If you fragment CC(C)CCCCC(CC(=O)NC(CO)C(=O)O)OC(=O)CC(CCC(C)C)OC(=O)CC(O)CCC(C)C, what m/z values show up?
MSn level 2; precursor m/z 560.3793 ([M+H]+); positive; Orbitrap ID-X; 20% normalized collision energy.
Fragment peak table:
# >30%
258.170
# 5-30%
106.050,125.096,143.107,240.160,244.155,276.181,400.270,418.280
# <5%
88.039,97.101,135.117,153.127,230.176,295.228
